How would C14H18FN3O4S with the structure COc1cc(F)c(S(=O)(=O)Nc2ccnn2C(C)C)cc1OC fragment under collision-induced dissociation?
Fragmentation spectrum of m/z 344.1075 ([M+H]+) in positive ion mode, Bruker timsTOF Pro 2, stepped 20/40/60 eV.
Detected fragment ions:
large (>30%): 302.061 [C11H13FN3O4S+] 156.059 141.035 [C7H6FO2+] | medium (5-30%): 344.109 [C14H19FN3O4S+] 238.099 113.040 [C6H6FO+] 95.030 [C6H4F+]
